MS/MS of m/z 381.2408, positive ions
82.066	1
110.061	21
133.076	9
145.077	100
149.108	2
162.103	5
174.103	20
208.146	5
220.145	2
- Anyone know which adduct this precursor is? [M+H]+
- Write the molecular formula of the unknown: C21H28N6O
- Resolved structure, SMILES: Cc1nn(C)c(C)c1C1C(CNCc2nc3ccccc3n2C)CC(=O)N1C
- Instrument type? Bruker timsTOF Pro 2
- Energy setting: 40 eV
- Collision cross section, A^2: 195.8
